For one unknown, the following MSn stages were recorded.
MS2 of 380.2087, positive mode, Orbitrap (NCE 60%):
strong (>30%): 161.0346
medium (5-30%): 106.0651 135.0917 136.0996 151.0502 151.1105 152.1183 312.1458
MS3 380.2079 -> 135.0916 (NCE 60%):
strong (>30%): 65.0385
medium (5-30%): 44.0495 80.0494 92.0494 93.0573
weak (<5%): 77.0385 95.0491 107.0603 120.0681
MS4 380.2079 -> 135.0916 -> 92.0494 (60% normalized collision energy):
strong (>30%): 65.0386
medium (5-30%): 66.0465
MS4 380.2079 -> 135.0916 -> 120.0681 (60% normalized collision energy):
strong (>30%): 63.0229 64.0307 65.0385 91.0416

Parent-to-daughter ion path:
C21H26N5O2+ -(C13H15N3O2)-> C8H11N2+ -(C2H5N)-> C6H6N+
C21H26N5O2+ -(C13H15N3O2)-> C8H11N2+ -(CH3)-> C7H8N2+
In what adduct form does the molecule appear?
[M+H]+
Candidate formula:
C21H25N5O2
Compound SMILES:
CN(C)c1cc(CNC(=O)c2ccc3c(c2)[nH]c(=O)n3C2CCCC2)ccn1
